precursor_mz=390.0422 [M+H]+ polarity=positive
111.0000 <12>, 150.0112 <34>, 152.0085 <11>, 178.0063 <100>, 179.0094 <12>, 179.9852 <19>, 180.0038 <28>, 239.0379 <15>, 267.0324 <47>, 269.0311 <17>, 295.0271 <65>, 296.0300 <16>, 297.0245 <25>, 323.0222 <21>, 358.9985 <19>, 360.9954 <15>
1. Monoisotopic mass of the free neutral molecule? 389.0334
2. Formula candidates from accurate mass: C13H12F5NO5S (-1.8 ppm), C18H13Cl2N3O3 (+3.9 ppm), C22H7N5OS (-5.7 ppm), C11H18Cl2FN5OS2 (+9.1 ppm), C14H13FNO9P (+9.6 ppm); 194 CHNOPSFCl formulas within 10 ppm
3. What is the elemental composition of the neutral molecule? C18H13Cl2N3O3
4. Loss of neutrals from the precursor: CH5N (methylamine) to 358.9985
5. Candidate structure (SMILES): CNC(=O)c1ccc(Cl)c(NC(=O)c2cc(-c3cccc(Cl)c3)no2)c1
6. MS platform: Bruker timsTOF Pro 2
7. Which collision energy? 40 eV
8. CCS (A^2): 202.0
